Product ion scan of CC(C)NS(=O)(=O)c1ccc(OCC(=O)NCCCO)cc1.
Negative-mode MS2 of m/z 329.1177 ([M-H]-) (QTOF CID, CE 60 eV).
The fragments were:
over 30%: 92.0267 93.0348 108.0221
5 to 30%: 91.0425 92.0497 107.0373 155.0048 155.9889
Ion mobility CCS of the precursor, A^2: 180.4
